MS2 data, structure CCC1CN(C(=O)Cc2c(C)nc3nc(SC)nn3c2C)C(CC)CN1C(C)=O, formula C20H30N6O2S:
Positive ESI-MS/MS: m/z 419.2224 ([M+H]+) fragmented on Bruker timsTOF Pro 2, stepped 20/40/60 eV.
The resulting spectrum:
160.0751 4
161.0829 22
169.1350 4
207.0706 23
209.0793 4
235.0652 16
237.0749 4
419.2238 100
Ion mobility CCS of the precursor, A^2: 201.9
